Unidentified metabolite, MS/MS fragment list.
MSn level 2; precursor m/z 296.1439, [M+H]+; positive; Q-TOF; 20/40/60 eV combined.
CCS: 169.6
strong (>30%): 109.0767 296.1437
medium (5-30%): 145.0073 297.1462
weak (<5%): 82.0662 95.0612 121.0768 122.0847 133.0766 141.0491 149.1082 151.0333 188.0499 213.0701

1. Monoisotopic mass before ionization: 295.1354
2. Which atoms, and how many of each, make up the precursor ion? C14H22N3O2S+
3. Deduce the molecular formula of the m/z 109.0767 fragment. C6H9N2+
4. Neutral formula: C14H21N3O2S
5. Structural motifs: sulfonamide; pyrazole; alkyne
6. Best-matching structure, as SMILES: CC#CCN(C)S(=O)(=O)c1cn(C)nc1C1CCCC1
